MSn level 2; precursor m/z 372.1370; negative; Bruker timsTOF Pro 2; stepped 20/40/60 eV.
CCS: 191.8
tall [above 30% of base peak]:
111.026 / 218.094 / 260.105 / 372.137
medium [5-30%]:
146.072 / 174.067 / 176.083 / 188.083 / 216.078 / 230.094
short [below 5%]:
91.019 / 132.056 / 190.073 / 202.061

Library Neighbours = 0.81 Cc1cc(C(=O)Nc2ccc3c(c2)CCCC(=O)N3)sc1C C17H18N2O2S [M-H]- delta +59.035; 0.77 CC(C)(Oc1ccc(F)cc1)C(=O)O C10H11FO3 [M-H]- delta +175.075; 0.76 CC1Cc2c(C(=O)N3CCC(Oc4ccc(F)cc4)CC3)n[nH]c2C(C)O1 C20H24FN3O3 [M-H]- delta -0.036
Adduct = [M-H]-
Candidate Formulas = C19H20FN3O4 (+1.3 ppm), C11H21F6N3O4 (+1.7 ppm), C13H27NO9S (+9.7 ppm); 89 CHNOPSFCl formulas within 10 ppm
Formula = C19H20FN3O4
Fragments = 230.094 C12H12N3O2-; 218.094 C11H12N3O2-; 216.078 C11H10N3O2-; 188.083 C10H10N3O-; 176.083 C9H10N3O-; 174.067 C9H8N3O-; 146.072 C8H8N3-; 111.026 C6H4FO-
Smiles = CC(=O)Nc1cc(NC(C)=O)cc(C(=O)NCCOc2ccccc2F)c1
